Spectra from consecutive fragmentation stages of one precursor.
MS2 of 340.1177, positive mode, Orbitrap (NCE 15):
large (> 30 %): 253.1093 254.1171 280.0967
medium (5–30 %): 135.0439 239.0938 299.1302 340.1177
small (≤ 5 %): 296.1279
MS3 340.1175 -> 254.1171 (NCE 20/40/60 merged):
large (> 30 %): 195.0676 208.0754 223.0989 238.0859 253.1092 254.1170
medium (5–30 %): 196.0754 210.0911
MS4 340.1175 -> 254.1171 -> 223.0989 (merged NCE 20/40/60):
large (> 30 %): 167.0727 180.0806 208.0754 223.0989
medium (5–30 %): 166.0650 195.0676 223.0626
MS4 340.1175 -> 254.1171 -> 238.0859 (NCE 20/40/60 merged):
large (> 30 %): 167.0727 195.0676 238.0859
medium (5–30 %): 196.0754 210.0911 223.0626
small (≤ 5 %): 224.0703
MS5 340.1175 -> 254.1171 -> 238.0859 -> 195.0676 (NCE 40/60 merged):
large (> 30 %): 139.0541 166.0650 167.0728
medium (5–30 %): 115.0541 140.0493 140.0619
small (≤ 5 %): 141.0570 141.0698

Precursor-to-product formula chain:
C19H18NO5+ -(C3H2O3)-> C16H16NO2+ -(CH3O)-> C15H13NO+
C19H18NO5+ -(C3H2O3)-> C16H16NO2+ -(CH4)-> C15H12NO2+ -(C2H3O)-> C13H9NO+
Question: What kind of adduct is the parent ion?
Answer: [M+H]+
Question: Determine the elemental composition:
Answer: C19H17NO5
Question: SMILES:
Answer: COc1ccc(-c2noc(CC(=O)O)c2-c2ccc(OC)cc2)cc1
Question: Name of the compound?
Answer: mofezolac
